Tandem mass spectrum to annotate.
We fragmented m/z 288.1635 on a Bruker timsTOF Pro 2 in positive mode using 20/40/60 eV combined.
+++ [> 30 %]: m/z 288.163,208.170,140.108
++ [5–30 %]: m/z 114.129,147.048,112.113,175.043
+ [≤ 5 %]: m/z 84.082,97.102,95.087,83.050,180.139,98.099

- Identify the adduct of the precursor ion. [M+H]+
- Elemental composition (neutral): C14H25NO3S
- Functional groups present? amide; long alkyl chain
- SMILES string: CS(=O)(=O)CC1(CC(=O)N2CCCCCCC2)CC1
